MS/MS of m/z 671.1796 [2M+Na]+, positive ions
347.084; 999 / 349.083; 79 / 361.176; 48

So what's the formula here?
C15H17FN2O3S
Instrument:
Bruker timsTOF Pro 2
Collision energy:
20/40/60 eV combined
CCS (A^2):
243.9
